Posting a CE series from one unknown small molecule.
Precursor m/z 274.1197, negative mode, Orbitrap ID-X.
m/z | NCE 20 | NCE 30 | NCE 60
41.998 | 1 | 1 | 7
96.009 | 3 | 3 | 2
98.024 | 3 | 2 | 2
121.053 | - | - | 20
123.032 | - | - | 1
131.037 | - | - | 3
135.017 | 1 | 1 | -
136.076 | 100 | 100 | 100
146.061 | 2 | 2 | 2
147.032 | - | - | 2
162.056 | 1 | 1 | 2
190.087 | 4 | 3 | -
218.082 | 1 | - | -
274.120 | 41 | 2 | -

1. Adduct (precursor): [M-H]-
2. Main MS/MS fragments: 136.076 C8H10NO-; 121.053 C7H7NO-
3. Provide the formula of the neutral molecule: C14H17N3O3
4. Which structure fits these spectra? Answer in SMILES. n1oc(CCC(=O)Nc2cc(CC)ccc2O)nc1C
